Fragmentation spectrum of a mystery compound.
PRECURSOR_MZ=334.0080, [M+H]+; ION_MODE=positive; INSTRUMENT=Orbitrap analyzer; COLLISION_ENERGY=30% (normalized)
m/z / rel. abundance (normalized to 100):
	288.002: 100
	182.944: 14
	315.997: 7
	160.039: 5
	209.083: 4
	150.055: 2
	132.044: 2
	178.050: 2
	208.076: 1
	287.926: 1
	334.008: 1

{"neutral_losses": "H2O (water) to 315.997, CH2O2 (formic acid (or H2O + CO)) to 288.002", "formula": "C15H12BrNO3", "smiles": "Nc1c(CC(=O)O)cccc1C(=O)c1ccc(Br)cc1", "name": "Bromfenac"}
